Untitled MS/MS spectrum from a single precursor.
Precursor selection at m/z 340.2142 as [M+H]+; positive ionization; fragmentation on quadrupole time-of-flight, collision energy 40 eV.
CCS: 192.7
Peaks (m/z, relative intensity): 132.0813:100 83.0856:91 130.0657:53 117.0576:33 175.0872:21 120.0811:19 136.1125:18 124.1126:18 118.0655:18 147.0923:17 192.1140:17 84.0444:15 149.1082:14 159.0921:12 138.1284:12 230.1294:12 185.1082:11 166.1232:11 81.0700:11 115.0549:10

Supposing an [M+H]+ ion, M works out to 340.2142 - 1.0073 = 339.2069 Da.
Considering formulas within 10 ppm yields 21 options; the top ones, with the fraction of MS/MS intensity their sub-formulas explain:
C16H26FN5O2 -0.4 ppm, 95%
C17H30N3O2P -1.9 ppm, 95%
C19H25N5O +3.0 ppm, 100%
In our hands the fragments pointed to C19H25N5O: +3.0 ppm, RDBE 10.
Working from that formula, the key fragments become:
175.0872 C10H11N2O+, loss of C9H15N3
136.1125 C9H14N+, loss of C10H12N4O
132.0813 C9H10N+, loss of C10H16N4O
130.0657 C9H8N+, loss of C10H18N4O
120.0811 C8H10N+, loss of C11H16N4O
117.0576 C8H7N+, loss of C11H19N4O
83.0856 C6H11+, loss of C13H15N5O
Product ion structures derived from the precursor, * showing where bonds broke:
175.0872 *C(=O)N1CCCC1c1cccnc1
136.1125 *CCCC(*)c1cccnc1
132.0813 *CCCC(*)c1cccnc1
130.0657 *CCCC(*)c1cccnc1
Top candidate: 3-{1-[1-(cyclopentylmethyl)-5-methyl-1H-1,2,3-triazole-4-carbonyl]pyrrolidin-2-yl}pyridine, C19H25N5O, SMILES Cc1c(C(=O)N2CCCC2c2cccnc2)nnn1CC1CCCC1
Alternative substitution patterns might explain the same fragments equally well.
